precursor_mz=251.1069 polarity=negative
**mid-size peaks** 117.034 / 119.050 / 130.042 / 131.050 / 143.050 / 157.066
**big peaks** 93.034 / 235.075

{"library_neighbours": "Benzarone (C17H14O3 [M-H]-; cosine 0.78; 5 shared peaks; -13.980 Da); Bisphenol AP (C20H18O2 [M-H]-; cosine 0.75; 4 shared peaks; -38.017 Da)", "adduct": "[M-H]-", "neutral_mass": "252.1150", "candidate_formulas": "C10H13FN6O (+2.7 ppm), C17H16O2 (-3.4 ppm), C8H18FN4O2P (-3.8 ppm); 9 CHNOPSFCl formulas within 5 ppm", "formula": "C17H16O2", "fragments": "157.066 C11H9O-, 117.034 C8H5O-, 93.034 C6H5O-", "class": "Lignans, neolignans and related compounds", "smiles": "C=CC(C=Cc1ccc(O)cc1)c1ccc(O)cc1", "name": "(-)-nyasol", "instrument": "Orbitrap ID-X", "collision_energy": "NCE 60%"}
